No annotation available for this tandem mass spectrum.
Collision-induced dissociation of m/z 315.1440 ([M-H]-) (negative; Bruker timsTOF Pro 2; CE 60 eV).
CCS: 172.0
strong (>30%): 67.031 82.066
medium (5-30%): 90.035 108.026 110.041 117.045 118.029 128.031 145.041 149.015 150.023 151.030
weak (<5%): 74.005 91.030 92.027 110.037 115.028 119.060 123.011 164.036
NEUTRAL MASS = 316.1511
FORMULA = C14H19F3N4O
SMILES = CC(C)n1nccc1C(=O)NCC12CNCC1(C(F)(F)F)C2
